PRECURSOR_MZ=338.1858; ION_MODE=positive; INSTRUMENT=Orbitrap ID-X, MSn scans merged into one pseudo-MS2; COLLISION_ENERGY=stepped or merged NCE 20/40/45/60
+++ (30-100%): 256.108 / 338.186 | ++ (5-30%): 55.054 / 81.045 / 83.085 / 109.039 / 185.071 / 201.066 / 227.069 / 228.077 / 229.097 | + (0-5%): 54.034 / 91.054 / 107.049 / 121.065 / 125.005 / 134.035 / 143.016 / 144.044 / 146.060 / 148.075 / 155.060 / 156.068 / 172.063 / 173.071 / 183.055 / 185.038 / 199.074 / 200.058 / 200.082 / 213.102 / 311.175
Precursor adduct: [M+H]+
Monoisotopic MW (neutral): 337.1790
Suggest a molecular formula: C20H23N3O2
Looking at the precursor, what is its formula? C20H24N3O2+
Identify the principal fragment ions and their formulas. 256.108 C14H14N3O2+; 228.077 C12H10N3O2+; 185.071 C11H9N2O+; 83.085 C6H11+; 55.054 C4H7+
Functional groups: benzene ring, pyrazole
Connectivity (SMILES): CCOc1ccc(-c2cc3c(=O)n(CC4CCCC4)ccn3n2)cc1
